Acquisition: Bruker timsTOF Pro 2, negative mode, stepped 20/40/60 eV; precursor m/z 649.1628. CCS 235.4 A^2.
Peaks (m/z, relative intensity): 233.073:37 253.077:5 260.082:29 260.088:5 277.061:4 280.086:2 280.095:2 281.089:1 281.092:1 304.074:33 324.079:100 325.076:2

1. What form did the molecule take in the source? [2M-H]-
2. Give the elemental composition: C17H12FN3O3
3. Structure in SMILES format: O=C(O)c1ccc(F)c(NC(=O)c2cccc(-n3cccn3)c2)c1
